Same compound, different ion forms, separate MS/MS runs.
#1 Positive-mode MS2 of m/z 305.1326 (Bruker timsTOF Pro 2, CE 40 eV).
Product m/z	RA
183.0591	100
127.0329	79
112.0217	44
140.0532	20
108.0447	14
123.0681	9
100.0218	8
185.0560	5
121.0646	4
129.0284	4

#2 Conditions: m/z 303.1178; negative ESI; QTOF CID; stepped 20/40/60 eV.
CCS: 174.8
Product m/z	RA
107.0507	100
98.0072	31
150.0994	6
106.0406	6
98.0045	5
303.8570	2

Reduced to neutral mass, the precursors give 304.1253 from 305.1326 as [M+H]+; 304.1251 from 303.1178 as [M-H]-.
Formula: C16H20N2O2S
Fragments: from the [M+H]+ precursor, 183.0591 C8H11N2OS+, 127.0329 C5H7N2S+, 121.0646 C8H9O+, 112.0217 C5H6NS+, 100.0218 C4H6NS+
Smiles: CCC(Oc1ccccc1C)C(=O)NCc1cnc(C)s1
